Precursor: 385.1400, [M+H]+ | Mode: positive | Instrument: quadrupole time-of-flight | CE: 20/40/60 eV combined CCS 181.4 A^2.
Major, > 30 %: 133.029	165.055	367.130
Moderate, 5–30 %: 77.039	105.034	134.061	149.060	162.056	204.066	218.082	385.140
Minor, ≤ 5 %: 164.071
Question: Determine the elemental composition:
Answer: C20H20N2O6
Question: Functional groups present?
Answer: carboxylic acid; amide; lactam; methoxy; benzene ring
Question: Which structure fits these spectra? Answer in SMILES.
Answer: COc1ccc(CNC(=O)CCN2C(=O)COc3ccccc32)cc1C(=O)O
Question: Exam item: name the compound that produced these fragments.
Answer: 2-methoxy-5-{[3-(3-oxo-3,4-dihydro-2H-1,4-benzoxazin-4-yl)propanamido]methyl}benzoic acid
